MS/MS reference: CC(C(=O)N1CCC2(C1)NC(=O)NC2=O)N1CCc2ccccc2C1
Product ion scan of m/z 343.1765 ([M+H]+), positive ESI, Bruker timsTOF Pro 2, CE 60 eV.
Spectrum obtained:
Strong, > 30 %:
160.113 [C11H14N+], 117.070 [C9H9+]
Medium, 5–30 %:
115.054 [C9H7+], 119.085 [C9H11+], 105.070 [C8H9+], 91.054 [C7H7+], 132.083, 159.104 [C11H13N+]
